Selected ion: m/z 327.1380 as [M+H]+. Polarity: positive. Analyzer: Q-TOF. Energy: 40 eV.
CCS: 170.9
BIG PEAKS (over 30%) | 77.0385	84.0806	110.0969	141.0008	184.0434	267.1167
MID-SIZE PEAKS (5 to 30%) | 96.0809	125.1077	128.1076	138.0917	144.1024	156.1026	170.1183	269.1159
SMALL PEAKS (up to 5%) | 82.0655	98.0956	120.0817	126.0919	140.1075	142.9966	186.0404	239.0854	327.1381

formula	C15H22N2O4S
smiles	COC(=O)C1CCCCN1CCNS(=O)(=O)c1ccccc1
name	methyl 1-(2-benzenesulfonamidoethyl)piperidine-2-carboxylate
